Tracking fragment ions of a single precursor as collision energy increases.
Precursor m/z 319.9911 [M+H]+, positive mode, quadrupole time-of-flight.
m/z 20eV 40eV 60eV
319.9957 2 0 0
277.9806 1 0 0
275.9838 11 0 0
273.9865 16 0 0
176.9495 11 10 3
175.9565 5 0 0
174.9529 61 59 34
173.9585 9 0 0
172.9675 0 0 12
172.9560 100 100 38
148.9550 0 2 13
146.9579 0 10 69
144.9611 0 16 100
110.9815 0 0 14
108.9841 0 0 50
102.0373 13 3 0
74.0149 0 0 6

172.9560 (C7H3Cl2O+) rules the low-energy spectrum, and 144.9611 (C6H3Cl2+) rules the high-energy one.
1. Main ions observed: 273.9865 C11H10Cl2NOS+; 172.9560 C7H3Cl2O+; 144.9611 C6H3Cl2+; 108.9841 C6H2Cl+; 102.0373 C4H8NS+
2. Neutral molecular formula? C12H11Cl2NO3S
3. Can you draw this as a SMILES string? O=C(NC1(C(=O)O)CCSC1)c1ccc(Cl)cc1Cl
